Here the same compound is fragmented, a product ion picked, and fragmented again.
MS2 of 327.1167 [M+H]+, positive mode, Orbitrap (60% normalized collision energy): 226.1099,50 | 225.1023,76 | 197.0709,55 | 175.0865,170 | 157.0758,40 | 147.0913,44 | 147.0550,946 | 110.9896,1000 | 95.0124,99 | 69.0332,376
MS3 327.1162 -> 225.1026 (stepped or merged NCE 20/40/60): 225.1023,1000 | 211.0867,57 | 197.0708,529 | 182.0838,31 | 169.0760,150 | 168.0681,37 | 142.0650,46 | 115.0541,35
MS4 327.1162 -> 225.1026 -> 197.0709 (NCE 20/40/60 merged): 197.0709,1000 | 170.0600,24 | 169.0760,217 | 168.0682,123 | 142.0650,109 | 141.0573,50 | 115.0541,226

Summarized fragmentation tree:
C18H19N2O2S+ -(C4H6OS)-> C14H13N2O+ -(C2H4)-> C12H9N2O+
{"formula": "C18H18N2O2S", "smiles": "c1cc2c(cc1NC(=O)C1CC1)N(C(=O)c1cccs1)CCC2"}
